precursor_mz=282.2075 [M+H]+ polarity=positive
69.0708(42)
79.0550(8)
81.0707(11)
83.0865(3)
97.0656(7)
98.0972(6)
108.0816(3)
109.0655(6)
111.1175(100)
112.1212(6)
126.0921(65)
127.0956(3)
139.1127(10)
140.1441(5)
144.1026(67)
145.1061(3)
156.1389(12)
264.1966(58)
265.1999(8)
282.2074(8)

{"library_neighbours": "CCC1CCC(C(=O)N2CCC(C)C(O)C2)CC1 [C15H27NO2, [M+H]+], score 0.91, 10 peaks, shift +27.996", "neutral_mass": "281.1991", "formula": "C16H27NO3", "fragments": "264.1966 C16H26NO2+, 144.1026 C7H14NO2+, 126.0921 C7H12NO+, 111.1175 C8H15+, 69.0708 C5H9+", "smiles": "O=C(O)C(CNC(=O)C1CCCCCCC1)CC1CC1", "name": "3-(cyclooctylformamido)-2-(cyclopropylmethyl)propanoic acid", "instrument": "Bruker timsTOF Pro 2", "collision_energy": "stepped 20/40/60 eV", "ccs": "172.6"}
